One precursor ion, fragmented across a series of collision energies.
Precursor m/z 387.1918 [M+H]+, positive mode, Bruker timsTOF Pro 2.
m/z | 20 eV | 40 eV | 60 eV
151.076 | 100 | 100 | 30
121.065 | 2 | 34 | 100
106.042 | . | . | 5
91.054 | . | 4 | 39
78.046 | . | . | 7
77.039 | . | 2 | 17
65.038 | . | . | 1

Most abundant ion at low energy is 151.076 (C9H11O2+); at high energy it is 121.065 (C8H9O+).
{"fragments": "151.076 C9H11O2+; 121.065 C8H9O+; 91.054 C7H7+; 77.039 C6H5+", "formula": "C21H26N2O5", "smiles": "COc1ccc(CN(C)C(C)C(=O)Nc2ccc3c(c2)OCCO3)c(OC)c1"}
